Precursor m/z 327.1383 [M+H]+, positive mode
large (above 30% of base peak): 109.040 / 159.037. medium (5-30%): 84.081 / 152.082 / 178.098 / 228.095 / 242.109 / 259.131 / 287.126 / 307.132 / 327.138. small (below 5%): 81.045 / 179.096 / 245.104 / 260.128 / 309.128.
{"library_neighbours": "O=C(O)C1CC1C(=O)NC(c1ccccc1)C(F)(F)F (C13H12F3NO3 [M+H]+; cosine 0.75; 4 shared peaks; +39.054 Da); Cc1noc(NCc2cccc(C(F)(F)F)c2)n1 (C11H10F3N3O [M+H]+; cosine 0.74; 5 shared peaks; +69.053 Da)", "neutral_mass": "326.1303", "formula": "C13H16F2N6O2", "fragments": "307.132 C13H16FN6O2+, 287.126 C13H15N6O2+, 259.131 C12H15N6O+, 242.109 C11H14F2N3O+, 178.098 C9H12N3O+, 159.037 C6H5F2N2O+, 152.082 C7H10N3O+, 84.081 C5H10N+", "smiles": "C1CCCC(c2nc(=O)[nH][nH]2)N1C(=O)c1cc(C)n(C(F)F)n1", "instrument": "Bruker timsTOF Pro 2", "collision_energy": "20/40/60 eV combined", "ccs": "173.4"}
